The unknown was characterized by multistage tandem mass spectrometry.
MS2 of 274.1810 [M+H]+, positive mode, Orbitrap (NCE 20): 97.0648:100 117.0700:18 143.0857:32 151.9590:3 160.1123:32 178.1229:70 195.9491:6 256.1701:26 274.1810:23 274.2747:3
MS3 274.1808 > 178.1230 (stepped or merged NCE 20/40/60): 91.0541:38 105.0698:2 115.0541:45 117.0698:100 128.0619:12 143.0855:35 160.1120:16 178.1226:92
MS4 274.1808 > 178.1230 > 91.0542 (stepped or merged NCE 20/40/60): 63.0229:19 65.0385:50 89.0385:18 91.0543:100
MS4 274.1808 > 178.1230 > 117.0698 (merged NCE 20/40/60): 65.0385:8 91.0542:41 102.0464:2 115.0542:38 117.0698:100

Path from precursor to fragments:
C17H24NO2+ -(C6H8O)-> C11H16NO+ -(C4H9NO)-> C7H7+
C17H24NO2+ -(C6H8O)-> C11H16NO+ -(C2H7NO)-> C9H9+
Question: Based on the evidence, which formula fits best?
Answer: C17H23NO2
Question: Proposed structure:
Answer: CC1(C)CC1C(=O)NCC1CCC(c2ccccc2)O1
